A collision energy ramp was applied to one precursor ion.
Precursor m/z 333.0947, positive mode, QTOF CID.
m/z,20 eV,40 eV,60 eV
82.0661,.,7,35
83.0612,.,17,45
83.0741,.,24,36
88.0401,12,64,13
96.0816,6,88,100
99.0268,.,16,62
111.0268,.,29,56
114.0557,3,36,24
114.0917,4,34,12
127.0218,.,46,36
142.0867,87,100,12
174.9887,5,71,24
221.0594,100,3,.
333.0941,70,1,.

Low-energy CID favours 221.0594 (C7H13N2O4S+), whereas high-energy CID favours 96.0816 (C6H10N+).
adduct	[M+H]+
fragments	221.0594 C7H13N2O4S+, 174.9887 C6H7O2S2+, 142.0867 C7H12NO2+, 114.0917 C6H12NO+, 114.0557 C5H8NO2+, 111.0268 C6H7S+, 99.0268 C5H7S+, 96.0816 C6H10N+
formula	C13H20N2O4S2
smiles	Cc1cc(C)c(S(=O)(=O)NC2CCN(CC(=O)O)CC2)s1
